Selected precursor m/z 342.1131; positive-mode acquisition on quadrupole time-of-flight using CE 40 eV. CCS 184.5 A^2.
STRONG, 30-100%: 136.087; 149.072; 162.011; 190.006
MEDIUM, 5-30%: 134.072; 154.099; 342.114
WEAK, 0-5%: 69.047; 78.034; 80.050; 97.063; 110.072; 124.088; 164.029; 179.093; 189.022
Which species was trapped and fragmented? [M+H]+. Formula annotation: C17H16ClN5O. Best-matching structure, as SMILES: C1(NC(=O)c2ccnc3cc(Cl)ccc23)CCc2nc(C)nn2C1. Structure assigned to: 7-chloro-N-{2-methyl-5H,6H,7H,8H-[1,2,4]triazolo[1,5-a]pyridin-6-yl}quinoline-4-carboxamide.
